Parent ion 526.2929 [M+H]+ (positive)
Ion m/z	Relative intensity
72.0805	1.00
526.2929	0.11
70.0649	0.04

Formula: C30H35N7O2
Fragments: 72.0805 C4H10N+, 70.0649 C4H8N+
Rdbe: 17
Name: Almonertinib
Smiles: C=CC(=O)Nc1cc(Nc2nccc(-c3cn(C4CC4)c4ccccc34)n2)c(OC)cc1N(C)CCN(C)C
Instrument: Orbitrap ID-X
Collision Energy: stepped or merged NCE 15/20/30/60
